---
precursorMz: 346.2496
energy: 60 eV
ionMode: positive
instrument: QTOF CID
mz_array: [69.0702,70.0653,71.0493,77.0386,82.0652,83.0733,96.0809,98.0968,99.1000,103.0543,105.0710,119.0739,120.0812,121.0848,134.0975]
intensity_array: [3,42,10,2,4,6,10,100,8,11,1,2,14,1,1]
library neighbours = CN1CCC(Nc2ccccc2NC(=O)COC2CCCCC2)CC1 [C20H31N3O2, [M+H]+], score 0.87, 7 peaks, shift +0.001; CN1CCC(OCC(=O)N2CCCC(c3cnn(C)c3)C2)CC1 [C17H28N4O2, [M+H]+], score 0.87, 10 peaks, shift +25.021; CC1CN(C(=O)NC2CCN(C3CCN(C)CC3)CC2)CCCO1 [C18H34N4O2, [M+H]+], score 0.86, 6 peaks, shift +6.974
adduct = [M+H]+
formula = C20H31N3O2
fragments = 120.0812 C8H10N+; 103.0543 C8H7+; 98.0968 C6H12N+; 96.0809 C6H10N+; 70.0653 C4H8N+
smiles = CN1CCC(N(C)CC(NC(=O)C2CCCO2)c2ccccc2)CC1
